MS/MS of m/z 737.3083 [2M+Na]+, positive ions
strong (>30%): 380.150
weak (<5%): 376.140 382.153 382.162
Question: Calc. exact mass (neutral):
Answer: 357.1601
Question: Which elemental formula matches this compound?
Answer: C18H20FN5O2
Question: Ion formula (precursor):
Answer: C36H40F2N10NaO4+
Question: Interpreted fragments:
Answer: 380.150 C18H20FN5NaO2+
Question: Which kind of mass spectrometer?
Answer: Bruker timsTOF Pro 2
Question: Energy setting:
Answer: 40 eV
Question: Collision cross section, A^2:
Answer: 260.2
